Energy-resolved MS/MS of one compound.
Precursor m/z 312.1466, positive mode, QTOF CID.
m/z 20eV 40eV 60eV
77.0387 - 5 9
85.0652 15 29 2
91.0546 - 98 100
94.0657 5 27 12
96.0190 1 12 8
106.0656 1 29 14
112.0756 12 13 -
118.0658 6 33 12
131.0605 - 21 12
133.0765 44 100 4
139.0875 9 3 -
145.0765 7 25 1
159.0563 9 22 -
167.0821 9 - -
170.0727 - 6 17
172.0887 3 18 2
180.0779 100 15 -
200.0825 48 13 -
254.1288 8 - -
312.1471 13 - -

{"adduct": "[M+H]+", "fragments": "159.0563 C9H7N2O+; 133.0765 C8H9N2+; 131.0605 C8H7N2+; 91.0546 C7H7+; 85.0652 C5H9O+", "formula": "C16H17N5O2", "name": "5-{1-[(3-methyloxetan-3-yl)methyl]-1H-1,2,3-triazol-4-yl}-3-(4-methylphenyl)-1,2,4-oxadiazole", "smiles": "c1cc(-c2noc(-c3cn(CC4(C)COC4)nn3)n2)ccc1C"}
